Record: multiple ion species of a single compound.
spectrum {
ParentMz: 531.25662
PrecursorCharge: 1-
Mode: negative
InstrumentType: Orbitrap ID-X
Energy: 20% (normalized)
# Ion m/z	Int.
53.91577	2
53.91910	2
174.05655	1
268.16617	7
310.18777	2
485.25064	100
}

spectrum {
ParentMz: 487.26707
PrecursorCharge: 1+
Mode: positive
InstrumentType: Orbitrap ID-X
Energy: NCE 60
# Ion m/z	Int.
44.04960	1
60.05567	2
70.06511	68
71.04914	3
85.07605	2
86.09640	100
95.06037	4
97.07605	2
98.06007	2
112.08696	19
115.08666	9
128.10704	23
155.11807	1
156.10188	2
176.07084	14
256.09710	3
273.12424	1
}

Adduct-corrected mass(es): 486.2584 from 531.25662 as [M+HCOO]-; 486.2598 from 487.26707 as [M+H]+.
{"formula": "C24H34N6O5", "fragments": "from the [M+H]+ precursor, 176.07084 C10H10NO2+; 128.10704 C7H14NO+; 112.08696 C5H10N3+; 86.09640 C5H12N+; 70.06511 C4H8N+", "name": "Ac-Leu-Arg-AMC", "smiles": "CC(=O)NC(CC(C)C)C(=O)NC(CCCN=C(N)N)C(=O)Nc1ccc2c(C)cc(=O)oc2c1"}
